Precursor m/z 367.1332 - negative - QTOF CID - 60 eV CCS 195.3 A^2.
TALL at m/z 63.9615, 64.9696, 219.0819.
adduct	[M-H]-
neutral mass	368.1406
candidate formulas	C17H24N2O5S (-0.3 ppm), C15H18F2N6O3 (-1.0 ppm), C18H25FN2OS2 (+3.4 ppm), C9H23ClF2N6O5 (+5.0 ppm); 99 CHNOPSFCl formulas within 10 ppm
formula	C17H24N2O5S
smiles	Cc1cc(S(=O)(=O)N2CCC3OCCN(C)C3C2)cc(C(=O)O)c1C
